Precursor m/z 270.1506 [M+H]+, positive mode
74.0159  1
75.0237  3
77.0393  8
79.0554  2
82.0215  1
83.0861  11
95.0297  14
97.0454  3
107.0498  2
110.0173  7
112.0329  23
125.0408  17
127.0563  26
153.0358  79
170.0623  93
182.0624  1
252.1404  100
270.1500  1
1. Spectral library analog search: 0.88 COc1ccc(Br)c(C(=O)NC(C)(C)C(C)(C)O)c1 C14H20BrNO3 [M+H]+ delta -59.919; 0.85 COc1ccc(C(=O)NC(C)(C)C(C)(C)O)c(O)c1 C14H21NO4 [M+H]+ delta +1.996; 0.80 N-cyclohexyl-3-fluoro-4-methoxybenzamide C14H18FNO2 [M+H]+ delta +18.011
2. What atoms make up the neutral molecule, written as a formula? C14H20FNO3
3. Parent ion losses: H2O (water) to 252.1404
4. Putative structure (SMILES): COc1cc(C(=O)NC(C)(C)C(C)(C)O)ccc1F
5. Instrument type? Bruker timsTOF Pro 2
6. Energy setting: stepped 20/40/60 eV
7. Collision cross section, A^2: 162.3
